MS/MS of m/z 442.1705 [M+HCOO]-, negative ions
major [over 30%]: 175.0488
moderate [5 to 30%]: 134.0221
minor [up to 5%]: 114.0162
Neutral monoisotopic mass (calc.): 397.1726. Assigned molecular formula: C18H22F3N5O2. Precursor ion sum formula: C19H23F3N5O4-. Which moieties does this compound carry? alcohol; pyridine; trifluoromethyl. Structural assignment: Cc1cc(C(F)(F)F)cc(NCC2CC(c3nnc4n3CCOC4)CC2O)n1. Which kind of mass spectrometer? Bruker timsTOF Pro 2. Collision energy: 60 eV. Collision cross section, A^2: 198.8.
